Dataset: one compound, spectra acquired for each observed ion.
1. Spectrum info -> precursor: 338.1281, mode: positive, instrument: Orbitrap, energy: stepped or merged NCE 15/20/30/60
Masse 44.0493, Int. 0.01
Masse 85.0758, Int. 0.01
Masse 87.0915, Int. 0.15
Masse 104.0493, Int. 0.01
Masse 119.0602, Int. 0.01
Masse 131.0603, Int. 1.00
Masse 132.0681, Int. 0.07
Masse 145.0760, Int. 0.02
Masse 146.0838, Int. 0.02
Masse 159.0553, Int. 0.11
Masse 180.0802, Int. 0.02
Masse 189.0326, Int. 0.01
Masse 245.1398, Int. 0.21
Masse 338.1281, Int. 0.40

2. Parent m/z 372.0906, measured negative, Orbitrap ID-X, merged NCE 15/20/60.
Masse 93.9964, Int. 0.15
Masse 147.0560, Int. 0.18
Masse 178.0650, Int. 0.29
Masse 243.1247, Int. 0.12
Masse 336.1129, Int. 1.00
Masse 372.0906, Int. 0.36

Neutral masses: 337.1208 from 338.1281 as [M+H]+, 337.1212 from 372.0906 as [M+Cl]-.
1. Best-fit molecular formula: C14H19N5O3S
2. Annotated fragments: from the [M+H]+ precursor, 245.1398 C13H17N4O+, 159.0553 C9H7N2O+, 132.0681 C8H8N2+, 131.0603 C8H7N2+, 87.0915 C4H11N2+
3. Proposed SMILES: CNS(=O)(=O)N1CCN(C(=O)Cc2c[nH]c3ncccc23)CC1
